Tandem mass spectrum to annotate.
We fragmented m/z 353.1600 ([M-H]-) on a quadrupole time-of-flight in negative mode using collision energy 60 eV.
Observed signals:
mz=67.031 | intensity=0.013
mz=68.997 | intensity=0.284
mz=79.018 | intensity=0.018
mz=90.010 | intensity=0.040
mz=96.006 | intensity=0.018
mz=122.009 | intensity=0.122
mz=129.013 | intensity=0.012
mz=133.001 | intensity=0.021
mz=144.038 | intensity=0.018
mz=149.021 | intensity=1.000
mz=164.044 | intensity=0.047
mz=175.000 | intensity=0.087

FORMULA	C17H21F3N4O
NAME	3-[1-methyl-3-(trifluoromethyl)-1H-pyrazol-4-yl]-1-{[2-(2-methylpropyl)phenyl]methyl}urea
SMILES	FC(F)(F)c1nn(C)cc1NC(=O)NCc1ccccc1CC(C)C
